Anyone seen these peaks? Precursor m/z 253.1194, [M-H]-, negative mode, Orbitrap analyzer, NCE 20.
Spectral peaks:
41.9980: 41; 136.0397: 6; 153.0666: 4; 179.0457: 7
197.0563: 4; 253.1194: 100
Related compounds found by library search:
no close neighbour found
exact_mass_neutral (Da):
254.1267
Formula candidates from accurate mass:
C12H18N2O4 (+0.1 ppm), C10H20F2N2OS (+0.9 ppm), C12H24ClFS (-1.8 ppm), C7H19ClN6O2 (+3.4 ppm), C9H19FN2O5 (-4.4 ppm)
Give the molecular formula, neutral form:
C12H18N2O4
Compute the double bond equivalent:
5
Best-matching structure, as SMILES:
C1N(C(=O)OC(C)(C)C)CC12CC(=O)CC(=O)N2
